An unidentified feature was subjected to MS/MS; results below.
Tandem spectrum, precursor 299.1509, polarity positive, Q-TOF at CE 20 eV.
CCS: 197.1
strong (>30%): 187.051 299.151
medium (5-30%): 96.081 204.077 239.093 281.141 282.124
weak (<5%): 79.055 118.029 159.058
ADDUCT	[M+H]+
NEUTRAL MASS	298.1430
PRECURSOR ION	C16H19N4O2+
FRAGMENTS	282.124 C16H16N3O2+; 281.141 C16H17N4O+; 239.093 C13H11N4O+; 204.077 C10H10N3O2+; 187.051 C10H7N2O2+; 96.081 C6H10N+
NEUTRAL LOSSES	H3N (ammonia) to 282.124, H2O (water) to 281.141
FORMULA	C16H18N4O2
RDBE	10
GROUPS	amide, primary amine, benzene ring, pyrrolidine, pyrimidine
SMILES	c1(C)nc2cc(C(=O)N3CC4CCC4(N)C3)ccc2c(=O)[nH]1
